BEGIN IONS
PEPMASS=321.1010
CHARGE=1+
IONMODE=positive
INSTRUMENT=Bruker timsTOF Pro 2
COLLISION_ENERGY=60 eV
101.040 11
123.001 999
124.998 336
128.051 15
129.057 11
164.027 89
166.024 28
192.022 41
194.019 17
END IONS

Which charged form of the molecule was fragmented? [M+H]+
Possible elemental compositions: C16H17ClN2O3 (+3.0 ppm), C11H17FN4O4S (-5.4 ppm), C10H16N4O8 (-9.7 ppm); 75 CHNOPSFCl formulas within 10 ppm
Based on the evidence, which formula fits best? C16H17ClN2O3
Ion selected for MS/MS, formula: C16H18ClN2O3+
Connectivity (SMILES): COC(=O)C(NC(=O)c1c(Cl)c2ccccc2n1C)C1CC1
What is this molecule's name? methyl 2-[(3-chloro-1-methyl-1H-indol-2-yl)formamido]-2-cyclopropylacetate
